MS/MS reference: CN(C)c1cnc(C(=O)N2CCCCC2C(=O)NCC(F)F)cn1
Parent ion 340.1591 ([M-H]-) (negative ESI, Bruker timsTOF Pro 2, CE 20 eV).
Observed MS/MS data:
197.074 24
217.080 91
233.141 6
300.146 14
340.160 100
Collision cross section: 182.6
